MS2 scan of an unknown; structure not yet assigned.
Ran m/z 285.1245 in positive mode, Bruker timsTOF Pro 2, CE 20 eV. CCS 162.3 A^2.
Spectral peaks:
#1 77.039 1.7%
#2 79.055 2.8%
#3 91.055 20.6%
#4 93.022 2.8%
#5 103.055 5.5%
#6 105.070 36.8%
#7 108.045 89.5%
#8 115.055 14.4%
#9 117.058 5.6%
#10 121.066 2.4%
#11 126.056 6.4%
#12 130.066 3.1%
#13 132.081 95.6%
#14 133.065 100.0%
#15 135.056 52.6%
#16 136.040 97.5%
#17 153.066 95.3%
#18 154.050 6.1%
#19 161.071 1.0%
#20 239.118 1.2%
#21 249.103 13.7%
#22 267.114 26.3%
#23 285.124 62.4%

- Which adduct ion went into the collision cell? [M+H]+
- Computed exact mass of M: 284.1161
- What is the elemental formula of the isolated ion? C16H17N2O3+
- m/z 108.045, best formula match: C6H6NO+
- Predicted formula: C16H16N2O3
- What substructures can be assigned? amide, methoxy, benzene ring, pyridine
- Write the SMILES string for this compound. COc1cccc(C(=O)NC2(c3ccccc3)COC2)n1
